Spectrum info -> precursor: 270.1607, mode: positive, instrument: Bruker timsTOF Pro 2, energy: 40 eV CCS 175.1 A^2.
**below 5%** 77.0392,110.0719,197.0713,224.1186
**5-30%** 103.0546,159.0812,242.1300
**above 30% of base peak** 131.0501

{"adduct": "[M+H]+", "formula": "C16H19N3O", "smiles": "CCn1cc(NC(=O)c2ccc(C3CCC3)cc2)cn1"}
